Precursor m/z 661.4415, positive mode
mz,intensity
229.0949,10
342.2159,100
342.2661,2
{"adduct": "[2M+Na]+", "formula": "C18H29N3O2", "fragments": "342.2159 C18H29N3NaO2+, 229.0949 C11H14N2NaO2+", "rdbe": "6", "smiles": "CN(CC1CCCC1)C(=O)NCC(c1ccco1)N1CCCC1", "instrument": "Bruker timsTOF Pro 2", "collision_energy": "40 eV", "ccs": "253.2"}
